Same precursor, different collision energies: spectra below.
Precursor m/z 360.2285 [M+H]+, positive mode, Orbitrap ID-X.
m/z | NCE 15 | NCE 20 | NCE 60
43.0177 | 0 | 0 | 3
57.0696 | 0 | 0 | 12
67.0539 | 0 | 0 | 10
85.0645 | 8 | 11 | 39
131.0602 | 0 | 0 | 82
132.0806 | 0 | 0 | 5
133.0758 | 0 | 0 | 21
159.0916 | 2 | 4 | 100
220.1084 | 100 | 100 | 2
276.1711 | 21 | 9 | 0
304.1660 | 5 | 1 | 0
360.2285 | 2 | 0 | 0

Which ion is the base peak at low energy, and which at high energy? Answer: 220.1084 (C11H14N3O2+) and 159.0916 (C10H11N2+), respectively.
{"fragments": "276.1711 C15H22N3O2+; 220.1084 C11H14N3O2+; 159.0916 C10H11N2+; 133.0758 C8H9N2+; 131.0602 C8H7N2+; 85.0645 C5H9O+; 67.0539 C5H7+; 57.0696 C4H9+", "formula": "C20H29N3O3", "smiles": "CC(Cc1cccc2c1cnn2C1CCCCO1)NC(=O)OC(C)(C)C"}
